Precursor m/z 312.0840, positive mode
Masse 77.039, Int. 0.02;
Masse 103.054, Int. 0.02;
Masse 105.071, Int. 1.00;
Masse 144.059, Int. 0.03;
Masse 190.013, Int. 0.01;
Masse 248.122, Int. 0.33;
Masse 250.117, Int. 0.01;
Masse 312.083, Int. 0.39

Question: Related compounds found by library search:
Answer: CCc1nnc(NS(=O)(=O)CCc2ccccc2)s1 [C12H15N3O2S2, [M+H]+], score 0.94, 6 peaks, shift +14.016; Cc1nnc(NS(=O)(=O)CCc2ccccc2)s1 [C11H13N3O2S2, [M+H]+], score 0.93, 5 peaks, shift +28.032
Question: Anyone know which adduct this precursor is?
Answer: [M+H]+
Question: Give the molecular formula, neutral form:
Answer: C13H17N3O2S2
Question: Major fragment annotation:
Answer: 144.059 C5H10N3S+, 105.071 C8H9+
Question: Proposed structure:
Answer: CC(C)c1nnc(NS(=O)(=O)CCc2ccccc2)s1
Question: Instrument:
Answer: Bruker timsTOF Pro 2
Question: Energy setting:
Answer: 20 eV
Question: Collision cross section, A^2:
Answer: 165.2
